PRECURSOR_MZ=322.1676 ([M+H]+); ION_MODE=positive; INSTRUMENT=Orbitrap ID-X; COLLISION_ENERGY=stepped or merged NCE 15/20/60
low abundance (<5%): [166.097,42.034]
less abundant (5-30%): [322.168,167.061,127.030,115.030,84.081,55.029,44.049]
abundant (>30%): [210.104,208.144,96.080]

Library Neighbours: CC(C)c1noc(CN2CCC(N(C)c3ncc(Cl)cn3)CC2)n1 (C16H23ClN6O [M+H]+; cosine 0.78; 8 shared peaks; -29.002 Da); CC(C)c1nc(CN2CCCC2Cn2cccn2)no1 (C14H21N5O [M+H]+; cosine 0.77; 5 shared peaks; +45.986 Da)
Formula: C15H20FN5O2
Precursor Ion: C15H21FN5O2+
Smiles: CC(C)c1noc(CN2CCC(Oc3ncc(F)cn3)CC2)n1
